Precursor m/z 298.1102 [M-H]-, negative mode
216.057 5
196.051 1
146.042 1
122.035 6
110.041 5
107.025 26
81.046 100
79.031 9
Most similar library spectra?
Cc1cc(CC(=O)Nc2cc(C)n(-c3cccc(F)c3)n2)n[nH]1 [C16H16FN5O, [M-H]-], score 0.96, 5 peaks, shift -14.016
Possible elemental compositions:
C15H14FN5O (-2.5 ppm), C9H19ClFN5O3 (+4.8 ppm), C12H23F2NOS2 (-4.8 ppm), C17H18ClN3 (-4.8 ppm), C14H21NO4S (-5.5 ppm); 28 CHNOPSFCl formulas within 10 ppm
Best-fit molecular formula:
C15H14FN5O
Translate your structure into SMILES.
Cc1cc(NC(=O)Cc2ccn[nH]2)nn1-c1cccc(F)c1
MS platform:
Bruker timsTOF Pro 2
Energy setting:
40 eV
CCS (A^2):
187.4
